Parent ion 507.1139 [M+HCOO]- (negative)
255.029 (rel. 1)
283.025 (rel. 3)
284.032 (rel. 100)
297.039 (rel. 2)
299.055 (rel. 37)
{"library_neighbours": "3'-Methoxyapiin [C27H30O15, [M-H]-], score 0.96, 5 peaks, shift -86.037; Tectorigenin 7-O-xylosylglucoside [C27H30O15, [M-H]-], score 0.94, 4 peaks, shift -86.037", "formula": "C22H22O11", "precursor_ion": "C23H23O13-", "fragments": "299.055 C16H11O6-, 284.032 C15H8O6-, 283.025 C15H7O6-", "class": "Phenylpropanoids and polyketides / Flavonoids", "np_class": "Shikimates and Phenylpropanoids / Flavonoids / Flavones", "smiles": "COc1ccc(-c2cc(=O)c3c(O)cc(OC4OC(CO)C(O)C(O)C4O)cc3o2)cc1O", "reported_from": "Ferulopsis hystrix, Galium verum and others", "instrument": "Orbitrap ID-X", "collision_energy": "NCE 60%"}
